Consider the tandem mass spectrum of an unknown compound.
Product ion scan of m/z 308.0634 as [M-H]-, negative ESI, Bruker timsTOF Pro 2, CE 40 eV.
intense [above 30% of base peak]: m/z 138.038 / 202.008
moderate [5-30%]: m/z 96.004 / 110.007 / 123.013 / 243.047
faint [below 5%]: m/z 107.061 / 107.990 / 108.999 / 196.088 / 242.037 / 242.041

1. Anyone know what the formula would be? C14H16ClN3OS
2. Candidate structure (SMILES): CCN(Cc1ccc(Cl)s1)C(=O)c1cc(C2CC2)[nH]n1
